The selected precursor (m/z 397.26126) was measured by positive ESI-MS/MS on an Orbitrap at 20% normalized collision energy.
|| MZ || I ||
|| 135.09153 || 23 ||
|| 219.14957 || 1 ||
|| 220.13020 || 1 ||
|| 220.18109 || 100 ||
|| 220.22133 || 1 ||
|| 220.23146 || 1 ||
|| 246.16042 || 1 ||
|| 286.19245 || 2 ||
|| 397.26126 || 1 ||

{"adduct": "[M+H]+", "neutral_mass": "396.2525", "formula": "C23H32N4O2", "fragments": "220.18109 C13H22N3+, 135.09153 C8H11N2+", "smiles": "COc1ccc(CCNC(=O)N(Cc2cc(C3CC3)n(C)n2)C2CCCC2)cc1"}
